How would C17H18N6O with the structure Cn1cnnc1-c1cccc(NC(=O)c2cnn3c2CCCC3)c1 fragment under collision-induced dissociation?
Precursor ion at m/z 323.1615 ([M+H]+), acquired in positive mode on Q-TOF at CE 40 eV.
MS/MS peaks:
81.046[2];121.040[2];123.092[11];149.071[100];158.072[3];175.099[7];201.078[23];305.152[2];323.162[15]
